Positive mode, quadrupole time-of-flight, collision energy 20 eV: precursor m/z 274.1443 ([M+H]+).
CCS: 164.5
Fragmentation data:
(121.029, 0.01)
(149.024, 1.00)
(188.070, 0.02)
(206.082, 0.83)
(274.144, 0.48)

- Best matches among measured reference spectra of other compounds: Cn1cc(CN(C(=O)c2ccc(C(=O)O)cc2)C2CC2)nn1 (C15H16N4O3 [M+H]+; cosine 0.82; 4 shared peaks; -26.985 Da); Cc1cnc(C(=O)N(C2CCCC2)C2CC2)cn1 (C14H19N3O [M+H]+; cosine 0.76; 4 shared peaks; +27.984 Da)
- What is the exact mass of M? 273.1365
- Formulas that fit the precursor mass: C16H19NO3 (+1.9 ppm), C13H20FNO4 (-2.2 ppm), C14H21F2NS (+2.7 ppm), C11H20ClN5O (+5.1 ppm); 13 CHNOPSFCl formulas within 10 ppm
- Assigned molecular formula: C16H19NO3
- 2D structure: C=CCN(C(=O)c1cccc(C(=O)O)c1)C1CCCC1
